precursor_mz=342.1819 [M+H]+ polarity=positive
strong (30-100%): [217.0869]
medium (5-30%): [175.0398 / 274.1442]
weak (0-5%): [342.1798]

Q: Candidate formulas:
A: C19H23N3O3 (+2.0 ppm), C17H25F2N3S (+2.6 ppm), C15H27F3NO2P (+4.3 ppm), C19H23F4N (-6.0 ppm), C14H29FNO5P (-6.2 ppm); 42 CHNOPSFCl formulas within 10 ppm
Q: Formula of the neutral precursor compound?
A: C19H23N3O3
Q: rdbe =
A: 10
Q: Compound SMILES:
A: CCCOc1ccc2c(c1)OCC(C(=O)NC(C)Cn1cccn1)=C2
Q: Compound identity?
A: 7-propoxy-N-[1-(1H-pyrazol-1-yl)propan-2-yl]-2H-chromene-3-carboxamide
Q: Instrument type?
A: Bruker timsTOF Pro 2
Q: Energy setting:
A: 20 eV
Q: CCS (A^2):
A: 192.7
